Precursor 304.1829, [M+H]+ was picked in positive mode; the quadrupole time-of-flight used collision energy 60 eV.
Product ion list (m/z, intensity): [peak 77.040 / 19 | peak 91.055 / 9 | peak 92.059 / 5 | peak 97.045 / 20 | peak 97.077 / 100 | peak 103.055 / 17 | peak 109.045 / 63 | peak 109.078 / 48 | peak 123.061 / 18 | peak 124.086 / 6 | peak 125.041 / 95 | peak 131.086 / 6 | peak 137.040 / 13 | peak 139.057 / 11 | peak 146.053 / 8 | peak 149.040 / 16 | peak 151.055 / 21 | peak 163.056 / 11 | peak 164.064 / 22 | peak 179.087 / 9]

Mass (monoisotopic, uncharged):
303.1747
Proposed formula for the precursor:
C17H23FN3O+
Composition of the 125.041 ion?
C7H6FO+
Which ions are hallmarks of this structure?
109.045 = fluorobenzyl
Determine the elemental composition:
C17H22FN3O
Which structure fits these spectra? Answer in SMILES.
c1cc(F)cc2c1C(NCc1cc(C)nn1C)CC(C)(C)O2
